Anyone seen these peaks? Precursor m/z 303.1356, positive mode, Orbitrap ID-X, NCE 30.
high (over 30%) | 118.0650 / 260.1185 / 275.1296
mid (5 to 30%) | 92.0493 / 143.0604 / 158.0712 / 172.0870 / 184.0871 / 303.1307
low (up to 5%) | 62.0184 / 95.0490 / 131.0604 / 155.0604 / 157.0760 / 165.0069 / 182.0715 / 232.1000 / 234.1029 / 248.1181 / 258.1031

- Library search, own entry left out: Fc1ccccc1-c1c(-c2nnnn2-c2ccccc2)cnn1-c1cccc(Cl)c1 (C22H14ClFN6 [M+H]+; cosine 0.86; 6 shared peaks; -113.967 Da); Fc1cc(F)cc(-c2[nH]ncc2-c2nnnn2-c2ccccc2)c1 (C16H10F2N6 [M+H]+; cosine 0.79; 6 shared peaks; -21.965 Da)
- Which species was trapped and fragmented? [M+H]+
- Computed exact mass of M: 302.1280
- Composition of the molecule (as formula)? C17H14N6
- Assigned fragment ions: 157.0760 C10H9N2+, 143.0604 C9H7N2+
- Report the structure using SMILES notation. c1cccc(-n2nnnc2-c2cnn(-c3ccccc3)c2C)c1
